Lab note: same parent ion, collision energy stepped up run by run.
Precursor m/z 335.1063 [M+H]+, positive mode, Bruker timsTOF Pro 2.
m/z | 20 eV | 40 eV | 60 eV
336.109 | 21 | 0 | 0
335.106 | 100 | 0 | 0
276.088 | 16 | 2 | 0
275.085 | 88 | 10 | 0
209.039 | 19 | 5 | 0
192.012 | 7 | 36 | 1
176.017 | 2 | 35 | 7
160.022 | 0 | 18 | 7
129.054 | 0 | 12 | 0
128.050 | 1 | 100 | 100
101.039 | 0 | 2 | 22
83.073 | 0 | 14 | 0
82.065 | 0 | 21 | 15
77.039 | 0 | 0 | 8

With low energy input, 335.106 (C16H19N2O4S+) is the prominent product ion; with high energy input, 128.050 (C9H6N+) is.
1. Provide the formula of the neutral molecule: C16H18N2O4S
2. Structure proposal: COC(=O)C1(NS(=O)(=O)c2cccc3cccnc23)CCCC1
3. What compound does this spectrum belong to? methyl 1-(quinoline-8-sulfonamido)cyclopentane-1-carboxylate
